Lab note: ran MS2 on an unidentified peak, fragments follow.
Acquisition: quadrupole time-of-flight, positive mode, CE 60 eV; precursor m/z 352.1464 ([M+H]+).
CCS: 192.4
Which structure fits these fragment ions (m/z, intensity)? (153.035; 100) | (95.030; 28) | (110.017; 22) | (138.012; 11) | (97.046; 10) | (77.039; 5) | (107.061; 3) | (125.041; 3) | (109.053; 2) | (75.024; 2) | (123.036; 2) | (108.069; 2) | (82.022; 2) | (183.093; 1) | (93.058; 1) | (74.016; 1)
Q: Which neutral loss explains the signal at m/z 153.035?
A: C12H13N3
Q: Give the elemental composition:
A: C20H18FN3O2
Q: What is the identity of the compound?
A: 5-fluoro-2-methoxy-N-(4-{[(pyridin-2-yl)methyl]amino}phenyl)benzamide
Q: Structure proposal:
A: COc1ccc(F)cc1C(=O)Nc1ccc(NCc2ccccn2)cc1
